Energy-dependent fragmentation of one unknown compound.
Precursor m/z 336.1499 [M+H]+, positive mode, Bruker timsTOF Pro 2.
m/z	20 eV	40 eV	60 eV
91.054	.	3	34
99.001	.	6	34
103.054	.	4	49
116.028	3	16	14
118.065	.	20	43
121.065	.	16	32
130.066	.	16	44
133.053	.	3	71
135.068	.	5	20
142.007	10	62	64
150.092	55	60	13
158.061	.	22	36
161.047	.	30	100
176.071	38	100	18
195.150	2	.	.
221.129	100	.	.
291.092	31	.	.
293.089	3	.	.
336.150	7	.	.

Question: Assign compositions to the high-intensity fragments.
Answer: 291.092 C13H15N4O2S+; 221.129 C12H17N2O2+; 176.071 C10H10NO2+; 158.061 C10H8NO+; 150.092 C9H12NO+; 142.007 C4H4N3OS+; 130.066 C9H8N+; 121.065 C8H9O+
Question: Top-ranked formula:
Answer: C15H21N5O2S
Question: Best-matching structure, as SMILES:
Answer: CN(C)C(CNC(=O)Nc1nnc(C)s1)c1ccccc1OC
